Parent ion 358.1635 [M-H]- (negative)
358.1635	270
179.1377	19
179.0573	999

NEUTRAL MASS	359.1706
FORMULA	C16H21N7O3
FRAGMENTS	179.0573 C7H7N4O2-
GROUPS	amide, imidazole, pyrazole, pyrimidine
SMILES	CC(C)n1nccc1NC(=O)CCn1cnc2c1c(=O)n(C)c(=O)n2C
INSTRUMENT	Bruker timsTOF Pro 2
COLLISION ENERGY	20 eV
CCS	189.5
